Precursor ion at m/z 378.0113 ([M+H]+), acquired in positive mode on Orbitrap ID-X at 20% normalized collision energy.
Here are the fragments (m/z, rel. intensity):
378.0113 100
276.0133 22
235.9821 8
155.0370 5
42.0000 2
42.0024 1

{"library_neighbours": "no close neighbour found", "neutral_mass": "377.0043", "formula": "C15H13BrClN5", "smiles": "Clc1cnn(CC2CN(c3ncc4cc(Br)ccc4n3)C2)c1"}
